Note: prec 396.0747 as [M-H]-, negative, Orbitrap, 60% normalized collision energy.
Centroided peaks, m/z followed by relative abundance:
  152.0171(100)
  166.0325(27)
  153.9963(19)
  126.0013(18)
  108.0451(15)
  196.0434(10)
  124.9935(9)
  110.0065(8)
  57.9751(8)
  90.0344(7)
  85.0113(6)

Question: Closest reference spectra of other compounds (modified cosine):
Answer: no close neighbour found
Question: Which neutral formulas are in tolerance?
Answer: C21H17ClFN3S (+1.0 ppm), C22H7N9 (-1.2 ppm), C17H19NO8S (-2.9 ppm); 91 CHNOPSFCl formulas within 5 ppm
Question: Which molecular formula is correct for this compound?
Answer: C17H19NO8S
Question: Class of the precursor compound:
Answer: Amino acids, peptides, and analogues
Question: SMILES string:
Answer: Cc1oc(=O)oc1COC(=O)C1=C(C2CCCO2)SC2C(C(C)O)C(=O)N12
Question: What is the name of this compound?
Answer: Faropenem daloxate
